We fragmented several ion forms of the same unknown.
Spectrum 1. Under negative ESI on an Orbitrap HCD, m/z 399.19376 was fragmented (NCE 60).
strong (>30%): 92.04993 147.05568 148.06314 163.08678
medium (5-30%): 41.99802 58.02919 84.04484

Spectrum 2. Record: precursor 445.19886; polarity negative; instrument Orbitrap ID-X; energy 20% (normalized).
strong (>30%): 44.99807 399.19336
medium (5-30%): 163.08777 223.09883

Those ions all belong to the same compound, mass 400.2010 from 399.19376 as [M-H]-; 400.2007 from 445.19886 as [M+HCOO]-.
Proposed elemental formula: C23H24N6O. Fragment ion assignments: from the [M-H]- precursor, 147.05568 C8H7N2O-, 92.04993 C6H6N-, 84.04484 C4H6NO-, 58.02919 C2H4NO-, 41.99802 CNO-. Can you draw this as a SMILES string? Cc1ccc(-c2nc3cnccn3c2NCCC(=O)NC(C)c2ccccn2)cc1.
